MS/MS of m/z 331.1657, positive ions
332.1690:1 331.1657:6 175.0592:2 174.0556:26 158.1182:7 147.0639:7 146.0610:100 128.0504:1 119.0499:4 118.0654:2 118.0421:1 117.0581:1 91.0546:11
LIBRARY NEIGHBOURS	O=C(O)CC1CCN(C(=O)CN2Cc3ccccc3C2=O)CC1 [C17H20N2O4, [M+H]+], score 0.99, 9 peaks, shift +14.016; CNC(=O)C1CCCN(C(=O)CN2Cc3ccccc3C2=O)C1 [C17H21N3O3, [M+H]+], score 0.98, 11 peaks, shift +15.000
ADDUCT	[M+H]+
FORMULA	C18H22N2O4
FRAGMENTS	174.0556 C10H8NO2+; 146.0610 C9H8NO+; 91.0546 C7H7+
SMILES	O=C(O)CCC1CCN(C(=O)CN2Cc3ccccc3C2=O)CC1
INSTRUMENT	Bruker timsTOF Pro 2
COLLISION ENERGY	stepped 20/40/60 eV
CCS	182.4
